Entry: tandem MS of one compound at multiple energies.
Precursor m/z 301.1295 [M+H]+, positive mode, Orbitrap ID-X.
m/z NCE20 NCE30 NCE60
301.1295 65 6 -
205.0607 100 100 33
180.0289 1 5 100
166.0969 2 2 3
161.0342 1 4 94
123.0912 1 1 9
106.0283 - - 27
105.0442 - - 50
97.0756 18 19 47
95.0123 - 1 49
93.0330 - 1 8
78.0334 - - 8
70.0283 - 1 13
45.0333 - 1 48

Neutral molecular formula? C15H16N4O3
Propose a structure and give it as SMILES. Cc1cc(C)n(CCNC(=O)c2cc(-c3ccco3)on2)n1
